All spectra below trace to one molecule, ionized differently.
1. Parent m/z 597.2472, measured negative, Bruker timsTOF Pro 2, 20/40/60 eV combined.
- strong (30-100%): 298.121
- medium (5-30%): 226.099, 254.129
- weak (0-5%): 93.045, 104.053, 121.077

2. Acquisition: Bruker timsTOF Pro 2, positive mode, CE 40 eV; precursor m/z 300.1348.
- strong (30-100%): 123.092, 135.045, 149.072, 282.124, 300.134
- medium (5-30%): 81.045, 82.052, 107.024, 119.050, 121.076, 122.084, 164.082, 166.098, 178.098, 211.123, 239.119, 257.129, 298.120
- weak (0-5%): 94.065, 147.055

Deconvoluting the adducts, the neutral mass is 299.1272 from 597.2472 as [2M-H]-; 299.1275 from 300.1348 as [M+H]+.
{"formula": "C16H17N3O3", "fragments": "from the [M+H]+ precursor, 282.124 C16H16N3O2+; 149.072 C8H9N2O+; 135.045 C8H7O2+; 123.092 C7H11N2+; 81.045 C4H5N2+", "smiles": "O=C(O)c1cccc(CNC(=O)c2cnc3n2CCCC3)c1"}
